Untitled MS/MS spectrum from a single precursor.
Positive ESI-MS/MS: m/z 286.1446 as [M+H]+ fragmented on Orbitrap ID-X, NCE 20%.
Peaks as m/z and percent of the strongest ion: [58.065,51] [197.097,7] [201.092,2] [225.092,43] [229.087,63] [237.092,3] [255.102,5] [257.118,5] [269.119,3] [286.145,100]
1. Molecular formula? C17H19NO3
2. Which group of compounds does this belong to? Alkaloids and derivatives > Amaryllidaceae alkaloids > Galanthamine-type amaryllidaceae alkaloids
3. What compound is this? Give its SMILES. COc1ccc2c3c1OC1CC(=O)C=CC31CCN(C)C2
4. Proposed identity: Galanthaminone
5. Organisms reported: Ungernia victoris, Leucojum aestivum, Galanthus elwesii and others
